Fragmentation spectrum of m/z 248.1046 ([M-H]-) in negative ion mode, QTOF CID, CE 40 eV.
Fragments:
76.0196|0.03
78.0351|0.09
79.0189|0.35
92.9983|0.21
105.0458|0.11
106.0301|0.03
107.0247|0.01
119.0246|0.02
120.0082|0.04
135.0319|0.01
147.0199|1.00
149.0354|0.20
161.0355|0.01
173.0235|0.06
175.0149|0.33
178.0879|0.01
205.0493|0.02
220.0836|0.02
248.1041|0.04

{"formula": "C12H15N3O3", "smiles": "Cc1oc2nc[nH]c(=O)c2c1C(=O)NCC(C)C"}
